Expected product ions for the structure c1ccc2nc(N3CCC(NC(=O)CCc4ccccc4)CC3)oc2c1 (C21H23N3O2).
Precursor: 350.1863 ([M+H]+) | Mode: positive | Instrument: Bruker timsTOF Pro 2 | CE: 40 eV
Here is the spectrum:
Ion m/z:
77.0390, 79.0547, 91.0547, 103.0543, 105.0702, 135.0558, 147.0559, 173.0713, 189.1033, 201.1029, 216.1391, 218.1294, 350.1871
I(rel):
2.3, 3.0, 26.1, 2.9, 74.1, 3.4, 94.7, 20.3, 2.2, 100.0, 3.9, 28.0, 5.0
label:
C6H5+, C6H7+, C7H7+, C8H7+, C8H9+, C7H7N2O+, C8H7N2O+, C10H9N2O+, C11H13N2O+, C12H13N2O+, C14H18NO+, C12H16N3O+, C21H24N3O2+
Ion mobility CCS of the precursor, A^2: 177.1
